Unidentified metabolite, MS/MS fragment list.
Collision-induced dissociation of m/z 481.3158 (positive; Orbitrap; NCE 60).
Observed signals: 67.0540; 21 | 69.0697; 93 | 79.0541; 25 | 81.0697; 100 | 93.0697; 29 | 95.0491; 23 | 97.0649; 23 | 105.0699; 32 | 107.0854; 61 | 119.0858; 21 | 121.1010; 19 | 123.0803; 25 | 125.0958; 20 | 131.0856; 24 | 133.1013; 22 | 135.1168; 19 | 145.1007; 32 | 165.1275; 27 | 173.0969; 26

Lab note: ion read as [M+H]+, so M = 481.3158 - 1.0073 = 480.3085 Da.
Of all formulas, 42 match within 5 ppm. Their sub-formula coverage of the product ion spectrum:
C27H44O7 -0.4 ppm, 100%
C28H48O2S2 -2.2 ppm, 100%
C24H36N10O +2.4 ppm, 100%
C28H40N4O3 -3.2 ppm, 100%
Tie-break: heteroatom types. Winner C27H44O7 (-0.4 ppm, RDBE 6); runner-up C28H48O2S2 needs more element kinds.
Subformula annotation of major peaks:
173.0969 C12H13O+, loss of C15H32O6
165.1275 C11H17O+, loss of C16H28O6
145.1007 C11H13+, loss of C16H32O7
107.0854 C8H11+, loss of C19H34O7
105.0699 C8H9+, loss of C19H36O7
93.0697 C7H9+, loss of C20H36O7
81.0697 C6H9+, loss of C21H36O7
79.0541 C6H7+, loss of C21H38O7
69.0697 C5H9+, loss of C22H36O7; prenyl cation
Metabolite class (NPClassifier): Terpenoids; Steroids
Has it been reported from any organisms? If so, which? Rhaponticum carthamoides, Ajuga reptans, Rhaponticum integrifolium, Spinacia oleracea, among others
Which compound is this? 20-HYDROXYECDYSONE, C27H44O7, SMILES CC(C)(O)CCC(O)C(C)(O)C1CCC2(O)C3=CC(=O)C4CC(O)C(O)CC4(C)C3CCC12C.
